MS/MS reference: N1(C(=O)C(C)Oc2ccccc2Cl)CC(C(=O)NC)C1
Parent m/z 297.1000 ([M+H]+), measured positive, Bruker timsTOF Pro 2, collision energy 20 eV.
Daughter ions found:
+++, 30-100%: 170.1056 297.1007 | ++, 5-30%: 86.0610 115.0877 116.0715 141.1032 155.0266 169.0977 | +, 0-5%: 112.0765 127.0874 254.0580 266.0584
Collision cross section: 167.0
